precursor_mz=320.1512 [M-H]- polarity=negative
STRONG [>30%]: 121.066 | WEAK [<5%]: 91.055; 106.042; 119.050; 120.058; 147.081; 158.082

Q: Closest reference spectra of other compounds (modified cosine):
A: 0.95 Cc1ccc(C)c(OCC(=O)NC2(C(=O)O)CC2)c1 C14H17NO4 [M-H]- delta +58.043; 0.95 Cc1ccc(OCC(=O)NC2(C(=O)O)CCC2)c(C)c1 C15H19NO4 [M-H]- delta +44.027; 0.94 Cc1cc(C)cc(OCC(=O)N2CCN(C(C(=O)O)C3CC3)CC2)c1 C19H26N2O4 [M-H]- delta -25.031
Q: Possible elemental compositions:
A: C14H24FNO6 (-0.9 ppm), C13H19F4N5 (+2.5 ppm), C17H23NO5 (+2.7 ppm), C8H22F3N7OS (+8.1 ppm); 24 CHNOPSFCl formulas within 10 ppm
Q: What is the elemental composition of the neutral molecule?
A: C17H23NO5
Q: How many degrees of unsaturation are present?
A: 7
Q: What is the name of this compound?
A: 2-[2-(2,4-dimethylphenoxy)-N-(oxan-4-yl)acetamido]acetic acid
Q: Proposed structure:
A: Cc1ccc(OCC(=O)N(CC(=O)O)C2CCOCC2)c(C)c1
Q: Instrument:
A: Bruker timsTOF Pro 2
Q: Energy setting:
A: 60 eV
Q: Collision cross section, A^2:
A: 184.6
